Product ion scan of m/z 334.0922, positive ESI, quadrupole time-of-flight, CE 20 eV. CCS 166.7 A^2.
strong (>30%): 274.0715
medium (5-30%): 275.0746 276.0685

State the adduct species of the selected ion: [M+H]+. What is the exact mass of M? 333.0846. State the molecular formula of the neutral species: C14H17F2NO4S. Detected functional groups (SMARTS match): carboxylic acid, sulfonamide, benzene ring, piperidine. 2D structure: O=C(O)CC1CCCCN1S(=O)(=O)c1cccc(C(F)F)c1. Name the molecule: 2-{1-[3-(difluoromethyl)benzenesulfonyl]piperidin-2-yl}acetic acid.
